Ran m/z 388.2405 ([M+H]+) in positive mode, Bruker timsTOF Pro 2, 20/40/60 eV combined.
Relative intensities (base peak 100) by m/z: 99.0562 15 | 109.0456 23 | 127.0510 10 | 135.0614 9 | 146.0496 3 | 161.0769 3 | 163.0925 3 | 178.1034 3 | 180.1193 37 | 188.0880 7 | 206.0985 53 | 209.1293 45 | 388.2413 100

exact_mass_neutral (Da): 387.2322
Elemental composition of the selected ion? C22H31FN3O2+
Identify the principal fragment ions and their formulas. 209.1293 C11H17N2O2+, 206.0985 C12H13FNO+, 180.1193 C11H15FN+
Annotate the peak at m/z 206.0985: C12H13FNO+
Neutral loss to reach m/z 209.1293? C11H14FN
Diagnostic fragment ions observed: 109.0456 = fluorobenzyl
What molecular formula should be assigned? C22H30FN3O2
Ring/double-bond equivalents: 9
Functional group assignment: lactam, urea, benzene ring, pyrrolidine, aryl fluoride
Best-matching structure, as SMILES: O=C(NC1CCN(C2CCCCC2)C1=O)N1CCCC1Cc1ccc(F)cc1
